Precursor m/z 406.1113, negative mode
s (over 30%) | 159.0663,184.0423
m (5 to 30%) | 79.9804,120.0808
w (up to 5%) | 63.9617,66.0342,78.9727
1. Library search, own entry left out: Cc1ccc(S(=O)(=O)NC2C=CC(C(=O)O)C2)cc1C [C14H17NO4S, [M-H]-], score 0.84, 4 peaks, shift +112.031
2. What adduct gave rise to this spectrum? [M+Cl]-
3. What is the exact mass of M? 371.1416
4. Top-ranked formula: C18H21N5O2S
5. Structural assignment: Cc1ccc(C)c(S(=O)(=O)NCCNc2ccc(-n3cccc3)nn2)c1
6. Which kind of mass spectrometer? Orbitrap ID-X
7. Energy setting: NCE 60
